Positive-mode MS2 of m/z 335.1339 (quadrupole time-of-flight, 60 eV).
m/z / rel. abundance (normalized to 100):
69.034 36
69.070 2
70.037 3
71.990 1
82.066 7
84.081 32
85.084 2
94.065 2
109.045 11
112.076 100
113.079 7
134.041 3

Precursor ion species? [M+H]+. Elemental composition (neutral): C16H19FN4OS. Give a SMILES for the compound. CN(CCN1CCCC1=O)c1nnc(Cc2ccc(F)cc2)s1.
